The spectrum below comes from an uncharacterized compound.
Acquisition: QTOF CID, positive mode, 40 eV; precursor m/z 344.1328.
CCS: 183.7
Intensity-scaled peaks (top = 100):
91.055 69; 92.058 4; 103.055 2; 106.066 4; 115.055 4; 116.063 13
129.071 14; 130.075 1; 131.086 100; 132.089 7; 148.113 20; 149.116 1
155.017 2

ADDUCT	[M+H]+
NEUTRAL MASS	343.1242
FRAGMENTS	148.113 C10H14N+; 131.086 C10H11+; 129.071 C10H9+; 116.063 C9H8+; 91.055 C7H7+
DIAGNOSTIC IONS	91.055 = benzyl/tropylium
FORMULA	C19H21NO3S
SMILES	Cc1cccc(S(=O)(=O)CC(=O)NC(c2ccccc2)C2CC2)c1
